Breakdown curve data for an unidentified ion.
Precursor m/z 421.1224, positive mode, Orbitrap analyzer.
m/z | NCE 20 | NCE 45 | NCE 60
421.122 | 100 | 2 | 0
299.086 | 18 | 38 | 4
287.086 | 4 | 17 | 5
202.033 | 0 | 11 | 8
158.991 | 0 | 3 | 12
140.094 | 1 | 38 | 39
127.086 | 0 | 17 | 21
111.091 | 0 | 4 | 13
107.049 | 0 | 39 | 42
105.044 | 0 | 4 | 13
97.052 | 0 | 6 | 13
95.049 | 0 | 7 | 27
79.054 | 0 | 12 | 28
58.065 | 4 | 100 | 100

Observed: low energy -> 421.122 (C20H22FN2O5S+) base peak; high energy -> 58.065 (C3H8N+) base peak.
- The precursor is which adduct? [M+H]+
- Which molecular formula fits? C20H21FN2O5S
- Annotation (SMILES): O=C(COc1ccccc1)N1CC2CN(S(=O)(=O)c3ccc(F)cc3)CC(C1)O2
